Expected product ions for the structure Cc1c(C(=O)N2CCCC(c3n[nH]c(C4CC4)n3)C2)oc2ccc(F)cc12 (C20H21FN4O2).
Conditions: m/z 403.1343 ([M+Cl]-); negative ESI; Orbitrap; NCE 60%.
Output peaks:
	41.9980 (30)
	44.9977 (15)
	121.0454 (56)
	122.0720 (29)
	134.0717 (13)
	149.0402 (37)
	174.1028 (14)
	189.1137 (27)
	191.1296 (100)
	217.1090 (15)
	367.1565 (13)
